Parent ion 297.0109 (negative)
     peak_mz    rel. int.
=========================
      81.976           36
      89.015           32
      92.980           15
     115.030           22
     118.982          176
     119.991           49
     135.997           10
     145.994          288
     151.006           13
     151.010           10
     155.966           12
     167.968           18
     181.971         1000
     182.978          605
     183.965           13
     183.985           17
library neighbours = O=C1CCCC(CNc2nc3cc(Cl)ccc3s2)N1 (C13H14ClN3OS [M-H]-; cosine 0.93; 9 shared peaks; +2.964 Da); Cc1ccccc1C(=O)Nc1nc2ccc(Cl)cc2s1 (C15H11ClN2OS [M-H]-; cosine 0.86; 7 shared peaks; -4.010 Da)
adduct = [M-H]-
candidate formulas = C12H11ClN2O3S (+1.0 ppm), C9H9ClF2N2O5 (+4.6 ppm), C8H4F2N8OS (-5.1 ppm), C7H5F3N4O6 (+6.9 ppm), C9H11FO8S (+7.8 ppm); 77 CHNOPSFCl formulas within 10 ppm
formula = C12H11ClN2O3S
fragments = 182.978 C7H4ClN2S-, 181.971 C7H3ClN2S-, 145.994 C7H2N2S-
smiles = O=C(Nc1nc2cc(Cl)ccc2s1)C1COCCO1
instrument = Bruker timsTOF Pro 2
collision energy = 60 eV
ccs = 166.0
